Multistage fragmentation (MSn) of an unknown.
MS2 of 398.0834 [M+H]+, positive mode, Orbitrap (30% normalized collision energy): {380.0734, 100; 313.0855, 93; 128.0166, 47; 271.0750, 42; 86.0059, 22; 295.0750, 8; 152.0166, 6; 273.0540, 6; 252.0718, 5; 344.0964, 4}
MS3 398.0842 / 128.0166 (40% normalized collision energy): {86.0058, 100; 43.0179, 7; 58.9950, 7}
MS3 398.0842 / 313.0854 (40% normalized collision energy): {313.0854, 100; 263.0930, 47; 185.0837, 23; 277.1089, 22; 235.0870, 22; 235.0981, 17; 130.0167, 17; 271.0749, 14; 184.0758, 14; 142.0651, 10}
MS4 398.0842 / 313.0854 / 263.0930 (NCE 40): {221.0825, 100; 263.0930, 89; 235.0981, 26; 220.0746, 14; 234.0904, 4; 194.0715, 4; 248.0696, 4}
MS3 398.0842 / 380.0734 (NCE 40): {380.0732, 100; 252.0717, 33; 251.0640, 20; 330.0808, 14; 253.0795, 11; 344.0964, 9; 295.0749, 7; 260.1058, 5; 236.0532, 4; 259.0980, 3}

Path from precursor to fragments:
C19H17ClN5OS+, minus C14H11ClN4 gives C5H6NOS+
C19H17ClN5OS+, minus C3H3NS gives C16H14ClN4O+, minus CH3Cl gives C15H11N4O+
C19H17ClN5OS+, minus H2O gives C19H15ClN5S+
formula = C19H16ClN5OS
class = Organonitrogen compounds / Amines
smiles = C(C)(O)(C#Cc1ccc2c(c1)N(c1nc(N)ncc1Cl)CC2)c1nccs1
